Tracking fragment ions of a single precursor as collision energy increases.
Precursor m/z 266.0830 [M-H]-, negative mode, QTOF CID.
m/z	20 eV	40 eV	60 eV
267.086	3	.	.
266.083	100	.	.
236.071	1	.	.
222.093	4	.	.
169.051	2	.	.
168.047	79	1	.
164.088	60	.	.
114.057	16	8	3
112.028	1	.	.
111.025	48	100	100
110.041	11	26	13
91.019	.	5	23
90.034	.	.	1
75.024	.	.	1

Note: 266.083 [C13H13FNO4-] is the top peak at low CE, replaced by 111.025 [C6H4FO-] once the energy is high.
{"fragments": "168.047 C8H7FNO2-, 164.088 C10H11FN-, 114.057 C5H8NO2-, 111.025 C6H4FO-, 91.019 C6H3O-", "formula": "C13H14FNO4", "name": "1-[2-(3-fluorophenoxy)acetyl]pyrrolidine-3-carboxylic acid", "smiles": "O=C(O)C1CCN(C(=O)COc2cccc(F)c2)C1"}
